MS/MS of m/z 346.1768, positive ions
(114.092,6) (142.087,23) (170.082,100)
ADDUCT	[M+H]+
NEUTRAL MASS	345.1689
CANDIDATE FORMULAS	C9H25FN7O4P (+1.6 ppm), C18H23N3O4 (+1.9 ppm), C14H29ClFNO5 (-6.7 ppm); 47 CHNOPSFCl formulas within 10 ppm
FORMULA	C18H23N3O4
RDBE	9
GROUPS	amide, lactam, alcohol, benzene ring
SMILES	O=C(CN1CCCCC(O)C1=O)NCCN1C(=O)Cc2ccccc21
NAME	2-(3-hydroxy-2-oxoazepan-1-yl)-N-[2-(2-oxo-2,3-dihydro-1H-indol-1-yl)ethyl]acetamide
INSTRUMENT	Bruker timsTOF Pro 2
COLLISION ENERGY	20 eV
CCS	182.2
